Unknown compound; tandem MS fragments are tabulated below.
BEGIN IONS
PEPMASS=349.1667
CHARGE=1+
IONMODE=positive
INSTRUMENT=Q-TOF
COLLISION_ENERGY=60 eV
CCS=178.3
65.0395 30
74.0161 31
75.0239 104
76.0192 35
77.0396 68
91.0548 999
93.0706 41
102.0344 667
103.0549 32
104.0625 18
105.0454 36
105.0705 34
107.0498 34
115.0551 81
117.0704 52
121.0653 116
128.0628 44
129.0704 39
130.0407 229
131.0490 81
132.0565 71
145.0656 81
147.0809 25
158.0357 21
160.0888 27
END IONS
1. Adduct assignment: [M+H]+
2. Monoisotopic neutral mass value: 348.1586
3. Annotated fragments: 145.0656 C10H9O+, 132.0565 C7H6N3+, 131.0490 C9H7O+, 130.0407 C7H4N3+, 121.0653 C8H9O+, 115.0551 C9H7+, 91.0548 C7H7+, 75.0239 C6H3+
4. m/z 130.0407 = C7H4N3+
5. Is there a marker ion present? 91.0548 = benzyl/tropylium; 77.0396 = phenyl
6. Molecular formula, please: C20H20N4O2
7. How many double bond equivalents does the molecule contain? 13
8. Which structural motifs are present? amide; methoxy; benzene ring; piperidine
9. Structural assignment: COc1ccccc1C1CCCCN1C(=O)c1nnc2ccccc2n1
